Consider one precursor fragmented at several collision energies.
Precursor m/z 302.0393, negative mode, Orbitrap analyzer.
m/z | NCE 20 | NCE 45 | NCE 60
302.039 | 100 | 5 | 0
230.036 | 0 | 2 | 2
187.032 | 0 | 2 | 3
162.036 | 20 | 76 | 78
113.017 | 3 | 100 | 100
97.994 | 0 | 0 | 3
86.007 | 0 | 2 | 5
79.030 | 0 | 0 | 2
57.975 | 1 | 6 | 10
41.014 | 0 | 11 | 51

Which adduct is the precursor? [M-H]-
What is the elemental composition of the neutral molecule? C14H10FN3O2S
Annotated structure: Cc1cnc(NC(=O)c2c[nH]c3c(F)cccc3c2=O)s1
